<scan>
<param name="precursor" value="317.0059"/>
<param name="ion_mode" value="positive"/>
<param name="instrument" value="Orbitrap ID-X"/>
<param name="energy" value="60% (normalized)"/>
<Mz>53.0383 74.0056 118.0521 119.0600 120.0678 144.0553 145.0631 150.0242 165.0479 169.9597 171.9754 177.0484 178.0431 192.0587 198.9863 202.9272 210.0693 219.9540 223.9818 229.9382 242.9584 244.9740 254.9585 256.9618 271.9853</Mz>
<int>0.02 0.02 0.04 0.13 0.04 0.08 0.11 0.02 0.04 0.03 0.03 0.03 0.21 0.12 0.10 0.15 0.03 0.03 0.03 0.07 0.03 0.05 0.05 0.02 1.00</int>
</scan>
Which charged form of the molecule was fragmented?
[M+H]+
From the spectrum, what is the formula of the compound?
C10H13BrN4OS
Groups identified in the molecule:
amide, thioether, pyrrolidine, pyrimidine, aryl bromide
Deduced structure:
CSc1ncc(Br)c(N2CCCC2C(N)=O)n1
Compound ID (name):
1-[5-bromo-2-(methylsulfanyl)pyrimidin-4-yl]pyrrolidine-2-carboxamide
